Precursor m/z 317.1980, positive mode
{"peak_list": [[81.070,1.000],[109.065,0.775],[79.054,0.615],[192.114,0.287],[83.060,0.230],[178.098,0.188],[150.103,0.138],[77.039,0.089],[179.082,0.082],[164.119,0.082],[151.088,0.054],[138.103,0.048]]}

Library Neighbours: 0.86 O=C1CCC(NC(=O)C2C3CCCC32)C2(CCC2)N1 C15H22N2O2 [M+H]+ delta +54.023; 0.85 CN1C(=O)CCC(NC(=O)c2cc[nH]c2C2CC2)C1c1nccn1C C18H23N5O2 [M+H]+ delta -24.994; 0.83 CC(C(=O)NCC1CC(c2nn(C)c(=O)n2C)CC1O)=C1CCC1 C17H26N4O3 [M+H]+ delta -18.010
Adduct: [M+H]+
Candidate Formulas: C14H25FN4O3 (-1.1 ppm), C17H24N4O2 (+2.5 ppm), C17H32OS2 (+4.0 ppm), C14H28ClF3N2 (+4.5 ppm); 18 CHNOPSFCl formulas within 10 ppm
Formula: C17H24N4O2
Fragments: 109.065 C7H9O+, 81.070 C6H9+, 79.054 C6H7+
Smiles: CC(C(=O)NC1CCC(=O)N(C)C1c1nccn1C)=C1CCC1
Instrument: Bruker timsTOF Pro 2
Collision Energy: 40 eV
Ccs: 178.9
